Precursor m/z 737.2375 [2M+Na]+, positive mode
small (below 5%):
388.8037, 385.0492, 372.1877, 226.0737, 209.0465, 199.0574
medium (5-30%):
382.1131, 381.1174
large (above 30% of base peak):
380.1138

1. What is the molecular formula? C19H20ClN3O2
2. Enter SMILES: N1(C(=O)CCc2ccccc2)CCC(NC(=O)c2ccc(Cl)cn2)C1
3. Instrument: Bruker timsTOF Pro 2
4. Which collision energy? 60 eV
5. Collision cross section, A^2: 257.2
